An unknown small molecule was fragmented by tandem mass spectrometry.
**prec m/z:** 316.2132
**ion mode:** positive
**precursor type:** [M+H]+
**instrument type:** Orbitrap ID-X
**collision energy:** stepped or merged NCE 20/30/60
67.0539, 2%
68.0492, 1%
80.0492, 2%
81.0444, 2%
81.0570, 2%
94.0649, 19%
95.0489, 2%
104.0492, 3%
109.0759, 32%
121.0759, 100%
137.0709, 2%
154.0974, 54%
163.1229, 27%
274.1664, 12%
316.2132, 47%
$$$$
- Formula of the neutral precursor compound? C17H25N5O
- Structure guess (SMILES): Cc1n[nH]c(C)c1CC(=O)NC1CCCc2cnn(C(C)C)c21
